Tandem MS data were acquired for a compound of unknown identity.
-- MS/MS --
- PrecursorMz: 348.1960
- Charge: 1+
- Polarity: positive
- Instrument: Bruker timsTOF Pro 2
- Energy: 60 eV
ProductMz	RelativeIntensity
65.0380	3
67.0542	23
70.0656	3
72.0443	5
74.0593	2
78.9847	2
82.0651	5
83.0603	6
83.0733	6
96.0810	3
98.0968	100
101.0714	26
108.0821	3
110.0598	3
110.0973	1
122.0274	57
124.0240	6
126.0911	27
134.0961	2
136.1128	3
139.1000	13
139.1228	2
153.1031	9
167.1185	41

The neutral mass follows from [M+H]+ as 348.1960 - 1.0073 = 347.1887 Da.
Accurate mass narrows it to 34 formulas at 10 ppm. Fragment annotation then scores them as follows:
C13H23F2N7O2 +1.7 ppm, 98%
C15H29N3O4S +2.4 ppm, 98%
C13H26FN7OS -4.7 ppm, 99%
Fragment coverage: C15H29N3O4S equals C13H26FN7OS. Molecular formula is C15H29N3O4S (+2.4 ppm, RDBE 3).
Given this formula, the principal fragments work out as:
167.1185 C9H15N2O+, loss of C6H15NO3S
153.1031 C8H13N2O+, loss of C7H17NO3S
139.1000 C8H13NO+, loss of C7H17N2O3S
126.0911 C7H12NO+, loss of C8H18N2O3S
122.0274 C3H8NO2S+, loss of C12H22N2O2
101.0714 C4H9N2O+, loss of C11H21NO3S
98.0968 C6H12N+, loss of C9H18N2O4S
83.0733 C5H9N+, loss of C10H21N2O4S
67.0542 C5H7+, loss of C10H23N3O4S
Identification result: N-[(1R,2S)-2-(3-methoxypyrrolidin-1-yl)cyclopentyl]-N-methyl-2-(N-methylmethanesulfonamido)acetamide (C15H29N3O4S) with SMILES COC1CCN(C2CCCC2N(C)C(=O)CN(C)S(C)(=O)=O)C1.
